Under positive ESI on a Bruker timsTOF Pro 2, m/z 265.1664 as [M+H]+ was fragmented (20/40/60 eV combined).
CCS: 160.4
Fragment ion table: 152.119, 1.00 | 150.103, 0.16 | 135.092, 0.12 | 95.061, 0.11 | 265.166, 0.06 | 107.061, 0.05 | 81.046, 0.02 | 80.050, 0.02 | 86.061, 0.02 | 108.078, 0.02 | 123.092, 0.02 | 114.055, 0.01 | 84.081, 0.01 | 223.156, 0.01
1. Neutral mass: 264.1586
2. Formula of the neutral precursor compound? C13H20N4O2
3. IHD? 6
4. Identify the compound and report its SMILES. CC(=O)NC(C)C(=O)N1CCC(c2c[nH]cn2)CC1
